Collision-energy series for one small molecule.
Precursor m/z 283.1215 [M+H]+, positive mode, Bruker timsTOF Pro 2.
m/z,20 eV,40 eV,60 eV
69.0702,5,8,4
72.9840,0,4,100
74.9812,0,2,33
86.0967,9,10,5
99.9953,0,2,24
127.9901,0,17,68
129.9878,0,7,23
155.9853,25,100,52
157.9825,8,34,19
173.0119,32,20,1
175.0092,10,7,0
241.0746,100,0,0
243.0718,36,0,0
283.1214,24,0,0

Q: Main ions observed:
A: 241.0746 C11H14ClN2O2+; 173.0119 C6H6ClN2O2+; 155.9853 C6H3ClNO2+; 127.9901 C5H3ClNO+; 99.9953 C4H3ClN+
Q: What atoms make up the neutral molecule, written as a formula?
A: C14H19ClN2O2
Q: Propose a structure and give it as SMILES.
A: CC(C)Oc1ncc(C(=O)NC(C)C2CC2)cc1Cl
